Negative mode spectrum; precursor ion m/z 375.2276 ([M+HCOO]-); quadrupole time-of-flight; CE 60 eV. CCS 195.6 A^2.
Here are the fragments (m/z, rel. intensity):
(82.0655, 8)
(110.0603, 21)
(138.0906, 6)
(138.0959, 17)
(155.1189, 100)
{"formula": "C20H30N2O2", "smiles": "CCNC(=O)C1(NC(=O)CC(C)c2ccc(CC)cc2)CCCC1"}
